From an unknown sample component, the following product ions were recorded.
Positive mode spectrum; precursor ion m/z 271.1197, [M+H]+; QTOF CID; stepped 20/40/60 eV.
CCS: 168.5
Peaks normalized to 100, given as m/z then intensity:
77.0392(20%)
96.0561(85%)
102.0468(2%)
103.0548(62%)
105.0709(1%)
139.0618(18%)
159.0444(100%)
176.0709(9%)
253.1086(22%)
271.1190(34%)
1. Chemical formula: C14H14N4O2
2. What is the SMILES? Cc1ccc2oc(C(=O)NCCc3nnc[nH]3)cc2c1
3. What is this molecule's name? 5-methyl-N-[2-(4H-1,2,4-triazol-3-yl)ethyl]-1-benzofuran-2-carboxamide
